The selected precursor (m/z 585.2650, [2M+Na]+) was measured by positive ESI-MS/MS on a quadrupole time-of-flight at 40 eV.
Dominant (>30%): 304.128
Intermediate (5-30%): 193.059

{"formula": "C13H19N3O4", "smiles": "COCCn1ccc(C(=O)NC2CCCC2C(=O)O)n1", "name": "rac-(1R,2S)-2-[1-(2-methoxyethyl)-1H-pyrazole-3-amido]cyclopentane-1-carboxylic acid"}
